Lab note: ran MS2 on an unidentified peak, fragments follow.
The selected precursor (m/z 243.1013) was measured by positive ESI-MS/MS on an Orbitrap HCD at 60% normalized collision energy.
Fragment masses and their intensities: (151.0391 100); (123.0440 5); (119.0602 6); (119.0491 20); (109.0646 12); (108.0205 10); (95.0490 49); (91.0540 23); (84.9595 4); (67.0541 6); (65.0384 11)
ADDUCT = [M+H]+
FORMULA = C15H14O3
SMILES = COc1ccc(C(=O)c2ccc(C)cc2)c(O)c1
NAME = Mexenone
